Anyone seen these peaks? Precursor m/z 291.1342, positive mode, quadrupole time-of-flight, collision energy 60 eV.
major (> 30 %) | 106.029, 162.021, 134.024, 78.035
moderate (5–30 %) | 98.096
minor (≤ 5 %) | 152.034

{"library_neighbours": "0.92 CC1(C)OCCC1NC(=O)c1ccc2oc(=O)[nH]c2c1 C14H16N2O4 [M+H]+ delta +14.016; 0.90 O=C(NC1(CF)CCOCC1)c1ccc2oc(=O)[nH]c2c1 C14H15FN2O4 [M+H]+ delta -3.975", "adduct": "[M+H]+", "neutral_mass": "290.1267", "candidate_formulas": "C15H18N2O4 (+0.9 ppm), C12H22ClF3O2 (+3.0 ppm), C10H18F4N2O3 (+5.4 ppm); 28 CHNOPSFCl formulas within 10 ppm", "formula": "C15H18N2O4", "fragments": "134.024 C7H4NO2+, 106.029 C6H4NO+, 98.096 C6H12N+, 78.035 C5H4N+", "smiles": "O(C)C1CCCN(C(=O)c2ccc3oc(=O)[nH]c3c2)CC1"}
